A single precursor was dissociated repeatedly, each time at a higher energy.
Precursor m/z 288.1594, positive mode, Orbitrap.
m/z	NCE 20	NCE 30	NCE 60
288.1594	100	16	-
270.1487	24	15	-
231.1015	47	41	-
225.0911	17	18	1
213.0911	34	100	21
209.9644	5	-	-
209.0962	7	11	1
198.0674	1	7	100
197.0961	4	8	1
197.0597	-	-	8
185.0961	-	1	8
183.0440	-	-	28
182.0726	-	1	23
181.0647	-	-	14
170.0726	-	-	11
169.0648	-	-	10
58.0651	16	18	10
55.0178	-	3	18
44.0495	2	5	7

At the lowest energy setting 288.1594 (C17H22NO3+) is the base peak; at the highest, 198.0674 (C13H10O2+) is.
Adduct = [M+H]+
Formula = C17H21NO3
Np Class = Alkaloids / Tyrosine alkaloids / Amarylidaceae alkaloids
Smiles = COc1ccc2c3c1OC1CC(O)C=CC31CCN(C)C2
Name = galanthamine
